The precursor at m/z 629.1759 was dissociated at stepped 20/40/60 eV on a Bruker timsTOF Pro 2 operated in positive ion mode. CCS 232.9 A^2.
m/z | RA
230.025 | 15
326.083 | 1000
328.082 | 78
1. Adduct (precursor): [2M+Na]+
2. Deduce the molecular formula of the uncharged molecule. C16H17NO3S
3. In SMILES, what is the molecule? O=S(=O)(NC1C=CC(CO)C1)c1cccc2ccccc12
